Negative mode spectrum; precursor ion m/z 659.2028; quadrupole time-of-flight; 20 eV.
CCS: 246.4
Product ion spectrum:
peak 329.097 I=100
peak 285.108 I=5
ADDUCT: [2M-H]-
FORMULA: C17H18N2O3S
FRAGMENTS: 285.108 C16H17N2OS-
GROUPS: carboxylic acid, amide, benzene ring, thiazole
SMILES: O=C(O)c1csc(CCNC(=O)C2CCCc3ccccc32)n1
